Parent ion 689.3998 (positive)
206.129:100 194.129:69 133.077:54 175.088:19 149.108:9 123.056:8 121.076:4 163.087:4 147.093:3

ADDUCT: [2M+H]+
FORMULA: C17H24N6O2
FRAGMENTS: 206.129 C11H16N3O+; 194.129 C10H16N3O+; 133.077 C8H9N2+
SMILES: Cc1[nH]nc(C(=O)NCC2CCC(=O)N(C)C2c2cnn(C)c2)c1C
INSTRUMENT: Bruker timsTOF Pro 2
COLLISION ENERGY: 60 eV
CCS: 271.2
